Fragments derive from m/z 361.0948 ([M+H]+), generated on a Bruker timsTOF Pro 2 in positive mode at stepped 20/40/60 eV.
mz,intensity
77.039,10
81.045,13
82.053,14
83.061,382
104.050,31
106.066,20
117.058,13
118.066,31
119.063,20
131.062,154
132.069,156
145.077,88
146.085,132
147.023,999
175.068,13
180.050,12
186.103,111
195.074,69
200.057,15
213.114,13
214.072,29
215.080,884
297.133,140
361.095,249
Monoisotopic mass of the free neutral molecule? 360.0868. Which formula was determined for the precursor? C14H16F3N4O2S+. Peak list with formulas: 215.080 C10H10F3N2+; 83.061 C4H7N2+. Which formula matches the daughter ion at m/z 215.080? C10H10F3N2+. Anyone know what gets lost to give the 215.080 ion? C4H6N2O2S. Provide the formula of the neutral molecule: C14H15F3N4O2S. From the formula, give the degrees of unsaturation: 8. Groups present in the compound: aniline nitrogen, sulfonamide, benzene ring, imidazole, trifluoromethyl. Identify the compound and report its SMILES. Cn1cnc(S(=O)(=O)N2CCN(CC(F)(F)F)c3ccccc32)c1.
